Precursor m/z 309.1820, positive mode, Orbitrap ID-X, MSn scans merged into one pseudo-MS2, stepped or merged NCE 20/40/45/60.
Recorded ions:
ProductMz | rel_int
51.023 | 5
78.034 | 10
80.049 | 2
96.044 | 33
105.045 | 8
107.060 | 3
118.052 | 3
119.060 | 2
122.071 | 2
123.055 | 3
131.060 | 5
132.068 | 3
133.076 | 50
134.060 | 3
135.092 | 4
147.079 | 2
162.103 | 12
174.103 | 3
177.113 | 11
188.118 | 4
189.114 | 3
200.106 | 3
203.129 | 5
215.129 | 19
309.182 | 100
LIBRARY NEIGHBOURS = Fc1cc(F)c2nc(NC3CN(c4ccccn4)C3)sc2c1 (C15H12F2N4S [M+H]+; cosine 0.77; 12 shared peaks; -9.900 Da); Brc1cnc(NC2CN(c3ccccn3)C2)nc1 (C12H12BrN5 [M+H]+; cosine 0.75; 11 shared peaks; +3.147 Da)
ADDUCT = [M+H]+
CANDIDATE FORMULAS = C13H25FN2O5 (-0.1 ppm), C17H20N6 (-0.7 ppm), C9H24N8O2S (+1.4 ppm); 12 CHNOPSFCl formulas within 5 ppm
FORMULA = C17H20N6
SMILES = Cc1cc(N(C)C2CN(c3ccccn3)C2)n2nc(C)cc2n1
